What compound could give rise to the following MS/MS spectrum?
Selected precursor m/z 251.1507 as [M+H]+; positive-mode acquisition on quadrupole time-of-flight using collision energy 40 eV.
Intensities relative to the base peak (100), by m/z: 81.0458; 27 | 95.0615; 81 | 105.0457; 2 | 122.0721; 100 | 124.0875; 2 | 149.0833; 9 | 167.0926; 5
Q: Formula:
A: C12H18N4O2
Q: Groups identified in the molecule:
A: amide; aniline nitrogen; pyrimidine
Q: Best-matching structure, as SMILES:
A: CNc1nc(C)cc(C(=O)NC2(C)CCOC2)n1
Q: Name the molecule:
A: 6-methyl-2-(methylamino)-N-(3-methyloxolan-3-yl)pyrimidine-4-carboxamide
